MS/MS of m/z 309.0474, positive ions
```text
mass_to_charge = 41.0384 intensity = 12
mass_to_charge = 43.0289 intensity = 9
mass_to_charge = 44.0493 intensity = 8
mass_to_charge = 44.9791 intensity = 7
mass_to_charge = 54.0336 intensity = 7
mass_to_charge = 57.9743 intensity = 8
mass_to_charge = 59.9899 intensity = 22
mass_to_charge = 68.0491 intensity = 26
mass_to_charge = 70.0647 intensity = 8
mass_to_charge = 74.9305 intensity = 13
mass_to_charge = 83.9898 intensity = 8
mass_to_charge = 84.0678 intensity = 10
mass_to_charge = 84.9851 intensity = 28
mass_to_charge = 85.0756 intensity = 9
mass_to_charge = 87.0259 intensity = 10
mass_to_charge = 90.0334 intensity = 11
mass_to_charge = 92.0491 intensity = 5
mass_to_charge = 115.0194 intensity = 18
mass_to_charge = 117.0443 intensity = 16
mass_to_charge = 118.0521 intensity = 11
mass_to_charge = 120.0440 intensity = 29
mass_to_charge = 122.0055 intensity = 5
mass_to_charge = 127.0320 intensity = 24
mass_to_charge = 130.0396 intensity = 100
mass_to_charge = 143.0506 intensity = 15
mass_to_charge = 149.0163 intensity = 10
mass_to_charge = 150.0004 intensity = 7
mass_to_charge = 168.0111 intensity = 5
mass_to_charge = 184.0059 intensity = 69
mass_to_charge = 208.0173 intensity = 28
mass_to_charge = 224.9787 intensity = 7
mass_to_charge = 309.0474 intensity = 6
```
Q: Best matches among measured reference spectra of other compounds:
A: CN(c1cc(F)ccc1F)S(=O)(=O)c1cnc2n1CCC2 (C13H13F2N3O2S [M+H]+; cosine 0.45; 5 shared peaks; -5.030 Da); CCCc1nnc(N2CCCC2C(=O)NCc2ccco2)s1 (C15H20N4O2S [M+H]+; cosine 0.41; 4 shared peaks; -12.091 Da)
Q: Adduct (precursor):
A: [M+H]+
Q: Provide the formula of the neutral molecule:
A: C12H12N4O2S2
Q: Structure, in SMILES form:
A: CCCc1nnc(NC2=NS(=O)(=O)c3ccccc32)s1
Q: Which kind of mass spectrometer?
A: Orbitrap ID-X
Q: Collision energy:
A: NCE 60%
